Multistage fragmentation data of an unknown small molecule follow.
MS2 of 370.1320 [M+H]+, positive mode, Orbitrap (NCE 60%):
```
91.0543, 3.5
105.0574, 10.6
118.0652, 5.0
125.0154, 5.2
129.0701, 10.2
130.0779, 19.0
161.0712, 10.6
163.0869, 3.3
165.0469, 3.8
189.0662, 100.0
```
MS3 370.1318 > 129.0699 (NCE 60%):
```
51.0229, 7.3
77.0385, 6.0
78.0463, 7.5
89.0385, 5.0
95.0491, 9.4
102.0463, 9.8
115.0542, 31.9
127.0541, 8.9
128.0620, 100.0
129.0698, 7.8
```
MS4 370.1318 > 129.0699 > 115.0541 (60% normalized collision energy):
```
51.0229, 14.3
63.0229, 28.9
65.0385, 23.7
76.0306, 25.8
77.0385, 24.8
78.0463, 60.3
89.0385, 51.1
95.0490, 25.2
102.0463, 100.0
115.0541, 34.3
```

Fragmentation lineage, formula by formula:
C20H21ClN3O2+ -(C10H12ClN3O2)-> C10H9+ -(CH2)-> C9H7+
1. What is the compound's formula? C20H20ClN3O2
2. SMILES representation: O=C1NCCN1c1ccc(C(=O)N2CCCC2c2cccc(Cl)c2)cc1
